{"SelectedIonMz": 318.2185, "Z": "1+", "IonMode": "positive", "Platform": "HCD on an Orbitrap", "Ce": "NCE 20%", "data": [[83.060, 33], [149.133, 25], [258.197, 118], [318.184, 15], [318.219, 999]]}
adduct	[M+H]+
candidate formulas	C16H32NO3P (-2.4 ppm), C18H27N3O2 (+2.8 ppm), C17H32ClNO2 (-2.9 ppm), C8H25F2N9O2 (+4.1 ppm); 6 CHNOPSFCl formulas within 5 ppm
formula	C18H27N3O2
fragments	258.197 C16H24N3+; 83.060 C4H7N2+
smiles	COC(=O)C(CC1C=NC=N1)NCC12CC3CC(CC(C3)C1)C2
name	M2 ion channel blocker
